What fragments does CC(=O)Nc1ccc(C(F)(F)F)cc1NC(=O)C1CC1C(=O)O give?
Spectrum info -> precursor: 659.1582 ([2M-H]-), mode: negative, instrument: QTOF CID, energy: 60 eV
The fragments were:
199.049 230 C9H6F3N2-
203.062 20
217.060 127 C9H8F3N2O-
225.065 557 C11H8F3N2-
243.075 999 C11H10F3N2O-
267.059 127 C12H9F2N2O3-
285.086 42 C13H12F3N2O2-
287.065 575 C12H10F3N2O3-
Collision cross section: 240.0
